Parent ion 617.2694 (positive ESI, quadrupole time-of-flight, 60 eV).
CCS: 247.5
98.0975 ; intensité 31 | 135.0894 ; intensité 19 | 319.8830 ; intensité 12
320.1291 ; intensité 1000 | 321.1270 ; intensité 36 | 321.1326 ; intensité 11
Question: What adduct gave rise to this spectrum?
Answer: [2M+Na]+
Question: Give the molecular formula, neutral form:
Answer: C15H23NO3S
Question: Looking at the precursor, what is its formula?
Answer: C30H46N2NaO6S2+
Question: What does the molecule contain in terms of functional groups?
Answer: methoxy; sulfonamide; benzene ring; piperidine
Question: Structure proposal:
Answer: COc1cc(S(=O)(=O)N2CCCCC2C)c(C)cc1C
Question: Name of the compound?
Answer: 1-(5-methoxy-2,4-dimethylbenzenesulfonyl)-2-methylpiperidine
